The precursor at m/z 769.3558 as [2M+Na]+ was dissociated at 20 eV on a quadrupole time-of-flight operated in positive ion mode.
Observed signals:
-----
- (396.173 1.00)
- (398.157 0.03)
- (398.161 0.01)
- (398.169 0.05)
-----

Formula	C20H27N3O2S
Precursor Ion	C40H54N6NaO4S2+
